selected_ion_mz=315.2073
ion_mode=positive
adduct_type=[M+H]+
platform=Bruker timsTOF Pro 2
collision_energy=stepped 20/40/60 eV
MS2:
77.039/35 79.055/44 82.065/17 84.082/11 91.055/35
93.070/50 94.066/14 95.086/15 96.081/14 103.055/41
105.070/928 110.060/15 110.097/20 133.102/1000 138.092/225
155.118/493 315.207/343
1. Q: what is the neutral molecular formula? C19H26N2O2
2. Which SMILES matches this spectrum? Cc1ccccc1C(C)(C)C(=O)NC1CCC(=O)NC12CCC2
